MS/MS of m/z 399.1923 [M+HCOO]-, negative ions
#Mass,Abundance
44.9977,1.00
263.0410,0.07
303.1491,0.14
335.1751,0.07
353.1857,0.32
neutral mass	354.1943
formula	C21H26N2O3
rdbe	10
class	Yohimbine alkaloids
np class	Alkaloids / Tryptophan alkaloids / Yohimbine-like alkaloids
smiles	COC(=O)C1C(O)CCC2CN3CCc4c([nH]c5ccccc45)C3CC21
main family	Apocynaceae
instrument	Orbitrap ID-X
collision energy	stepped or merged NCE 15/20/60
